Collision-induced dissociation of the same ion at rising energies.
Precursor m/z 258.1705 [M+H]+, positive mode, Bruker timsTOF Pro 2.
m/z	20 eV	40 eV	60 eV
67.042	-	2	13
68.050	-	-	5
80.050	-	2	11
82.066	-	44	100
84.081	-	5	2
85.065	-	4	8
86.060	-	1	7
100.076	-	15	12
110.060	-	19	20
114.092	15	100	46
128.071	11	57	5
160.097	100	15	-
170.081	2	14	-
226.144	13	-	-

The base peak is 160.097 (C7H14NO3+) when the collision energy is low and 82.066 (C5H8N+) when it is high.
Question: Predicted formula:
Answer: C13H23NO4
Question: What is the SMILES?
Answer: O=C(CC(C)(C)C)N1CCCC1(COC)C(=O)O
